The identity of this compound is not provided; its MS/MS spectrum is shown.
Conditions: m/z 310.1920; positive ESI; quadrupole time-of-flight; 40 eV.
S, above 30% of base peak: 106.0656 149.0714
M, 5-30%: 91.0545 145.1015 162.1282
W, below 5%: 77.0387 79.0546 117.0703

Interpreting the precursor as [M+H]+ gives M = 310.1920 - 1.0073, i.e. 309.1847 Da.
Considering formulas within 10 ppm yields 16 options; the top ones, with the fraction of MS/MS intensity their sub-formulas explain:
C16H24FN3O2 -1.7 ppm, 100%
C19H23N3O +2.0 ppm, 100%
C16H27N3OS -8.9 ppm, 100%
Result: C19H23N3O (+2.0 ppm, RDBE 10). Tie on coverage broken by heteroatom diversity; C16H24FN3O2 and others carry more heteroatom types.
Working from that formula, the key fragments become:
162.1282 C11H16N+, loss of C8H8N2O
149.0714 C8H9N2O+, loss of C11H15N
145.1015 C11H13+, loss of C8H11N3O
106.0656 C7H8N+, loss of C12H16N2O
91.0545 C7H7+, loss of C12H17N3O; benzyl/tropylium
Fragment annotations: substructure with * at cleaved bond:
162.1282 *N1CCC(Cc2ccccc2)C1
149.0714 *C(=O)NCc1ncccc1C
145.1015 *CCC(C*)Cc1ccccc1
106.0656 *Cc1ncccc1C
Note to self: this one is Cc1cccnc1CNC(=O)N1CCC(Cc2ccccc2)C1, C19H23N3O.
